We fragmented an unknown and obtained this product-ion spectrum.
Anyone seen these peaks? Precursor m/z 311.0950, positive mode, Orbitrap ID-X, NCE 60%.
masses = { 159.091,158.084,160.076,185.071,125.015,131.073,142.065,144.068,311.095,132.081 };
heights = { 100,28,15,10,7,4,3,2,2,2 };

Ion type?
[M+H]+
Neutral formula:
C18H15ClN2O
Please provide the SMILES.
c1(Cl)ccc(CC(=O)Nc2cccc3nc(C)ccc23)cc1
